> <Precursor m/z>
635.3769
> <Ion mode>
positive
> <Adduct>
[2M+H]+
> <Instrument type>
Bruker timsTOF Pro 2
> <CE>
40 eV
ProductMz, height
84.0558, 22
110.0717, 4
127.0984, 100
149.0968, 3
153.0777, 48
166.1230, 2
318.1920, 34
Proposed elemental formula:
C16H23N5O2
Which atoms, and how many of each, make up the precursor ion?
C32H47N10O4+
Which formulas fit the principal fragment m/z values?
318.1920 C16H24N5O2+, 153.0777 C6H9N4O+, 127.0984 C5H11N4+
Groups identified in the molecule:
urea, benzene ring
Name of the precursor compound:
3-[1-(4-methyl-4H-1,2,4-triazol-3-yl)ethyl]-1-[(3-propoxyphenyl)methyl]urea
Deduced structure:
CCCOc1cccc(CNC(=O)NC(C)c2nncn2C)c1
